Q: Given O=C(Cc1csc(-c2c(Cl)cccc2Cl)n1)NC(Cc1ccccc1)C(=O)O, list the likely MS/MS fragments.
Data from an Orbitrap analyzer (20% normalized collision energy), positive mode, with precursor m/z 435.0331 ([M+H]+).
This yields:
[120.0805, 27] (C8H10N+), [166.0861, 8] (C9H12NO2+), [241.9593, 18] (C10H6Cl2NS+), [259.9696, 2], [269.9539, 49] (C11H6Cl2NOS+), [287.9648, 26], [389.0278, 100] (C19H15Cl2N2OS+), [435.0334, 40] (C20H17Cl2N2O3S+)
